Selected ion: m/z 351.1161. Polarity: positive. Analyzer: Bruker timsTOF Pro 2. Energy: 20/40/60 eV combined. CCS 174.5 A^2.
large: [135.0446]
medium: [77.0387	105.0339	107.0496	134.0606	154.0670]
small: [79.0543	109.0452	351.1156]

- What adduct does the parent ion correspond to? [M+H]+
- Possible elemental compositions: C17H16F2N2O4 (+2.9 ppm), C18H17F3N2S (+6.8 ppm), C15H24ClFN2S2 (+9.9 ppm); 105 CHNOPSFCl formulas within 10 ppm
- Elemental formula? C17H16F2N2O4
- Deduce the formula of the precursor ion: C17H17F2N2O4+
- Translate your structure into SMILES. O=C(NCc1ccc2c(c1)OCO2)NCc1ccccc1OC(F)F
